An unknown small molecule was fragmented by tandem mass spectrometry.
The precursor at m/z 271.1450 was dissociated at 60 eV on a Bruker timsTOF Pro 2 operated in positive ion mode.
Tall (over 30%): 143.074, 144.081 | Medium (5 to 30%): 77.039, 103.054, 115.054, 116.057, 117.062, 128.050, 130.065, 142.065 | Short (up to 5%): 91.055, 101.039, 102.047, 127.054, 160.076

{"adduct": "[M+H]+", "formula": "C16H18N2O2", "smiles": "Cc1cc(C(=O)N2CCC(O)CC2)c2ccccc2n1"}
